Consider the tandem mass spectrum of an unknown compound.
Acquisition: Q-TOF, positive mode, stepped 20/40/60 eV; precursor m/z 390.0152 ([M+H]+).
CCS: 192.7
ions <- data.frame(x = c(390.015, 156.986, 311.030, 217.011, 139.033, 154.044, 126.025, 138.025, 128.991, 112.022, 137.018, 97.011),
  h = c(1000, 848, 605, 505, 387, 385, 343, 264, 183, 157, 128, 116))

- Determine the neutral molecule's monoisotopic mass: 389.0071
- Which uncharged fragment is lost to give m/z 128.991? C8H11N3O3S2
- Which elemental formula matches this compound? C14H13ClFN3O3S2
- Ring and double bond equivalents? 9
- SMILES: N1(C(=O)c2ccc(F)c(Cl)c2)CCc2nc(NS(C)(=O)=O)sc2C1
- Putative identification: N-[5-(3-chloro-4-fluorobenzoyl)-4H,5H,6H,7H-[1,3]thiazolo[5,4-c]pyridin-2-yl]methanesulfonamide
